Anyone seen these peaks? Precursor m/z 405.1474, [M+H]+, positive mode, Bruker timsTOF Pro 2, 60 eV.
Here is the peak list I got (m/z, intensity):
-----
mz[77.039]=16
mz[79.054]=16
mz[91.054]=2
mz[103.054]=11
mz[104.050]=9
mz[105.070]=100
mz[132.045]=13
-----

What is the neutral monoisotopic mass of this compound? 404.1406
Which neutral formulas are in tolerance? C20H24N2O5S (-1.2 ppm), C23H23F3OS (-5.1 ppm), C19H27Cl2FN2O2 (-8.0 ppm); 160 CHNOPSFCl formulas within 10 ppm
Anyone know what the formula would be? C20H24N2O5S
Fragmentation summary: 132.045 C8H6NO+, 105.070 C8H9+, 103.054 C8H7+, 79.054 C6H7+, 77.039 C6H5+
Annotated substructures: carboxylic acid; amide; sulfonamide; benzene ring
Name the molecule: 2-{1-[4-(ethanesulfonamidomethyl)phenyl]-N-[(4-methylphenyl)methyl]formamido}acetic acid
SMILES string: CCS(=O)(=O)NCc1ccc(C(=O)N(CC(=O)O)Cc2ccc(C)cc2)cc1
